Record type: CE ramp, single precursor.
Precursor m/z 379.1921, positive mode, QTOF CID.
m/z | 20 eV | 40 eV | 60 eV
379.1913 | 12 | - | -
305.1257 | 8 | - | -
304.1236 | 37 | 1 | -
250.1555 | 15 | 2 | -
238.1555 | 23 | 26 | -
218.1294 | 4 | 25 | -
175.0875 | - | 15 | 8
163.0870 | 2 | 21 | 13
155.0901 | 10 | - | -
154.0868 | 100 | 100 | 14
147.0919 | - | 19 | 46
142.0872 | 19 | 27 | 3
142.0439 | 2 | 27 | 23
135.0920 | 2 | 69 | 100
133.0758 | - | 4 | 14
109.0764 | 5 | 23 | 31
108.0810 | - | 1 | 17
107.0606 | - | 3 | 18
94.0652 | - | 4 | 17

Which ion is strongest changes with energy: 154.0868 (C8H12NO2+) at the low end, 135.0920 (C8H11N2+) at the high end.
adduct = [M+H]+
fragments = 304.1236 C14H18N5OS+; 250.1555 C13H20N3O2+; 238.1555 C12H20N3O2+; 218.1294 C12H16N3O+; 175.0875 C10H11N2O+; 163.0870 C9H11N2O+; 154.0868 C8H12NO2+; 147.0919 C9H11N2+
formula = C17H26N6O2S
smiles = Cc1c(C2C(CNc3nc(CC)ns3)CC(=O)N2CCOC)cnn1C
